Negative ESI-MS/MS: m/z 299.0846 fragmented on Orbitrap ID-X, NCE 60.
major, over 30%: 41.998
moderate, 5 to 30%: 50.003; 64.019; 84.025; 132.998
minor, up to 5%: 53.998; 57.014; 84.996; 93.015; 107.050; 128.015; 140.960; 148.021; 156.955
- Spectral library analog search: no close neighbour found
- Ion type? [M-H]-
- Formula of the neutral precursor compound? C13H14F2N2O4
- Which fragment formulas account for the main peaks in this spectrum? 132.998 C4HF2NO2-, 84.025 C4H3FN-, 50.003 C3N-, 41.998 CNO-
- Neutral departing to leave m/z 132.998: C9H12NO2
- Top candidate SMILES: c1(COC(=O)N2CC(O)(C(F)(F)C(N)=O)C2)ccccc1
